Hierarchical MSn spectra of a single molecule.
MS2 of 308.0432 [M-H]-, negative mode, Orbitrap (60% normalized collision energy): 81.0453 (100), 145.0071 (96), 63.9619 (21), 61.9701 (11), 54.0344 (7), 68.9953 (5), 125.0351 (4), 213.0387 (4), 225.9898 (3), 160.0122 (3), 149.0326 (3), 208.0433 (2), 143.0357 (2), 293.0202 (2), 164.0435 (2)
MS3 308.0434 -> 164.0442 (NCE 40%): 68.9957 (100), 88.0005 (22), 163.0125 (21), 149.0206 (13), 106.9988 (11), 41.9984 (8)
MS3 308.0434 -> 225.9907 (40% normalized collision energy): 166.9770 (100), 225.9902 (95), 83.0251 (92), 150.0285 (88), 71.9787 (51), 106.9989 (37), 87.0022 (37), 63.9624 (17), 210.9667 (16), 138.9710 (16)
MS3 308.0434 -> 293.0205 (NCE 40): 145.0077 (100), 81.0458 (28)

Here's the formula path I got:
C9H9F3N5O2S- -(C4H4N2O2S)-> C5H5F3N3-
C9H9F3N5O2S- -(C4H6N2)-> C5H3F3N3O2S-
C9H9F3N5O2S- -(CH3)-> C8H6F3N5O2S-
Q: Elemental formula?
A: C9H10F3N5O2S
Q: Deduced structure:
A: Cn1cc(S(=O)(=O)Nc2cn(C)nc2C(F)(F)F)cn1
